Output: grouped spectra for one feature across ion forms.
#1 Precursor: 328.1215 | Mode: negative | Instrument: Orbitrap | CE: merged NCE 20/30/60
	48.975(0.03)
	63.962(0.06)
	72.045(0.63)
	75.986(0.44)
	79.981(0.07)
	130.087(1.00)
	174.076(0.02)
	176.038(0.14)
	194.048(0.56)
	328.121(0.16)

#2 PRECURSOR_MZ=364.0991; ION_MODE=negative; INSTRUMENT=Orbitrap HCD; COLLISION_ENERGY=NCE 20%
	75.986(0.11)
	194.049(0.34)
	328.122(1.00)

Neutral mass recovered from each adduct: 329.1288 from 328.1215 as [M-H]-; 329.1297 from 364.0991 as [M+Cl]-.
What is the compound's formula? C15H23NO5S
Identify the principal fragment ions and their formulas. from the [M-H]- precursor, 194.048 C6H12NO4S-; 176.038 C6H10NO3S-; 130.087 C6H12NO2-; 75.986 CH2NOS-; 72.045 C3H6NO-
SMILES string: COc1ccc(CCS(=O)(=O)NCC2(O)CCOCC2)cc1
